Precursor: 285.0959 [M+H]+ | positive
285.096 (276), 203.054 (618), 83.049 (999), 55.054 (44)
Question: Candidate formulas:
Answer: C12H11F3N4O (+0.5 ppm), C7H17FN6OS2 (-1.1 ppm), C8H13N8O2P (-4.5 ppm); 17 CHNOPSFCl formulas within 5 ppm
Question: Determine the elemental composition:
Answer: C12H11F3N4O
Question: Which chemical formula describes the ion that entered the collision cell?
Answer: C12H12F3N4O+
Question: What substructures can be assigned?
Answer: amide; pyridine; pyrazole; trifluoromethyl
Question: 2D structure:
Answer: CC1CC1C(=O)Nc1n[nH]c2nc(C(F)(F)F)ccc12
Question: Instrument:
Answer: Orbitrap ID-X
Question: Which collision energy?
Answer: NCE 15
